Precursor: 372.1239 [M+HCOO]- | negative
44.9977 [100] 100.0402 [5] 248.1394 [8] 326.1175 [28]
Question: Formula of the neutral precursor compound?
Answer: C14H21N3O4S
Question: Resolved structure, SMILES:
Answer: CN(c1cccc(CNC(=O)NC2(C)COC2)c1)S(C)(=O)=O
Question: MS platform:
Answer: Orbitrap ID-X
Question: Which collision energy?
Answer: NCE 20
